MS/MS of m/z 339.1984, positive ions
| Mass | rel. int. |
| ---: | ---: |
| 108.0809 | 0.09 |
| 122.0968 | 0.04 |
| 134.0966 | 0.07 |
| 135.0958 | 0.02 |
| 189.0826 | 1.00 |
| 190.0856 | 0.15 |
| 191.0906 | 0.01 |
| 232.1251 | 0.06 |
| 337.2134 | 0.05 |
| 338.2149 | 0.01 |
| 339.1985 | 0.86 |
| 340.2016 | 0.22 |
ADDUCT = [M+H]+
CANDIDATE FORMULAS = C14H31ClN4OS (+1.2 ppm), C20H23FN4 (+1.3 ppm), C13H31N4O2PS (+1.7 ppm), C17H24F2N4O (-2.1 ppm), C12H27FN6O2S (+3.3 ppm); 32 CHNOPSFCl formulas within 10 ppm
FORMULA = C20H23FN4
PRECURSOR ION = C20H24FN4+
NAME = [1-(3-ethylpyridin-4-yl)ethyl]({[1-(3-fluorophenyl)-3-methyl-1H-pyrazol-4-yl]methyl})amine
SMILES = CCc1cnccc1C(C)NCc1cn(-c2cccc(F)c2)nc1C
INSTRUMENT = Bruker timsTOF Pro 2
COLLISION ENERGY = 20 eV
CCS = 176.2
